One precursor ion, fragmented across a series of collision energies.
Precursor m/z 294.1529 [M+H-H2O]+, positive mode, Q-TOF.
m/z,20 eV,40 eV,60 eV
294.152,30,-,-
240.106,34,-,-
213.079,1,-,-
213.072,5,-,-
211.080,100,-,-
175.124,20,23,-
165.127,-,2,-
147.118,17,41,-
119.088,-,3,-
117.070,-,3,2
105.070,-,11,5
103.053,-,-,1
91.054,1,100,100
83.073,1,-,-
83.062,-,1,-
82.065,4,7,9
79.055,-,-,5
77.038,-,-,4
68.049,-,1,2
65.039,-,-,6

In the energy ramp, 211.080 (C11H15O2S+) starts as the base peak and 91.054 (C7H7+) ends as it.
1. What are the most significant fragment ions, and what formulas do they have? 240.106 C12H18NO2S+; 211.080 C11H15O2S+; 147.118 C11H15+; 105.070 C8H9+; 91.054 C7H7+
2. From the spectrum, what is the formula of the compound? C16H25NO3S
3. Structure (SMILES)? CC(C)CCc1ccc(S(=O)(=O)N2CCC(O)CC2)cc1
4. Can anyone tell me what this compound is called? 1-[4-(3-methylbutyl)benzenesulfonyl]piperidin-4-ol
